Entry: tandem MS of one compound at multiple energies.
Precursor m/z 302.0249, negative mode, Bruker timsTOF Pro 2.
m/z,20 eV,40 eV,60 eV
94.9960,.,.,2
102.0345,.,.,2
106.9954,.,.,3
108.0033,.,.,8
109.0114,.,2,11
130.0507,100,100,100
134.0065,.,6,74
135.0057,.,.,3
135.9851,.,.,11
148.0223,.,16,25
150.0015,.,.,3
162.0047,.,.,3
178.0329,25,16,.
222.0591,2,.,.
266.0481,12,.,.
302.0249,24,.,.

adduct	[M-H]-
formula	C12H14ClNO4S
smiles	O=C(C(C)c1ccc(Cl)s1)N1CCOC(C(=O)O)C1
name	4-[2-(5-chlorothiophen-2-yl)propanoyl]morpholine-2-carboxylic acid
